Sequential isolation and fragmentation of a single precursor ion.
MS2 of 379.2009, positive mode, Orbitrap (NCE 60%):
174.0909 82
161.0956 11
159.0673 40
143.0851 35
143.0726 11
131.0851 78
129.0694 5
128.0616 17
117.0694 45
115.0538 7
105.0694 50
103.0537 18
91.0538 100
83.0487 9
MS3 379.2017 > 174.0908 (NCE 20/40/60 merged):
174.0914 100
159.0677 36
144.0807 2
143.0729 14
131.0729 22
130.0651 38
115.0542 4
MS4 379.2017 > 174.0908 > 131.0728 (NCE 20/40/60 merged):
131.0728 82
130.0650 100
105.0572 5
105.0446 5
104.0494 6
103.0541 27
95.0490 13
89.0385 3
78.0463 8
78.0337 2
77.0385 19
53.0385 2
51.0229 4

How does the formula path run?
C23H27N2O3+ -(C12H15NO2)-> C11H12NO+ -(C2H3O)-> C9H9N+
adduct: [M+H]+
formula: C23H26N2O3
smiles: COc1ccc2[nH]cc(CCNC(=O)C3(c4ccccc4)CCOCC3)c2c1
name: N-[2-(5-methoxy-1H-indol-3-yl)ethyl]-4-phenyltetrahydro-2H-pyran-4-carboxamide
